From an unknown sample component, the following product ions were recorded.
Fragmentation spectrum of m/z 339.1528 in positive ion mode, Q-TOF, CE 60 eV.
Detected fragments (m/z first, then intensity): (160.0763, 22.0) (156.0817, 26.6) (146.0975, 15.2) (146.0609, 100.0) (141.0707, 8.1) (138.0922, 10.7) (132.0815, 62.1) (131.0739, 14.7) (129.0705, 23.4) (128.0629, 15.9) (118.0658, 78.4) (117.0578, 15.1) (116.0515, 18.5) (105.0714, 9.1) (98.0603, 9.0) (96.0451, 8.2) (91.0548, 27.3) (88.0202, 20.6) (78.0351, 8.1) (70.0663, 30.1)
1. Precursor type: [M+H]+
2. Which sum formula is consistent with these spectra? C17H20F2N2O3
3. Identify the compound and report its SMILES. O=C1Cc2cc(CCCC(=O)N3CCC(OC(F)F)C3)ccc2N1
